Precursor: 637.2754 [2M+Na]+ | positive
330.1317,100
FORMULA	C16H21NO5
PRECURSOR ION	C32H42N2NaO10+
FRAGMENTS	330.1317 C16H21NNaO5+
RDBE	7
INSTRUMENT	Bruker timsTOF Pro 2
COLLISION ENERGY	20 eV
CCS	250.3
